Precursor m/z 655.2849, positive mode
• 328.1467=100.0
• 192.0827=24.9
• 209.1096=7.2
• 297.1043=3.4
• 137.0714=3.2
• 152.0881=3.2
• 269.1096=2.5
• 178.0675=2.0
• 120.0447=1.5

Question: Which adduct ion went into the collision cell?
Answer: [2M+H]+
Question: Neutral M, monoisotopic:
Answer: 327.1383
Question: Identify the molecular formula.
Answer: C18H18FN3O2
Question: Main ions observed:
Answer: 137.0714 C7H9N2O+
Question: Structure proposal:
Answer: CN1C(=O)CC(NC(=O)Cc2cccnc2)C1c1ccc(F)cc1
Question: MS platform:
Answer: Bruker timsTOF Pro 2
Question: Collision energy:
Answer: 20/40/60 eV combined
Question: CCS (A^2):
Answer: 250.7
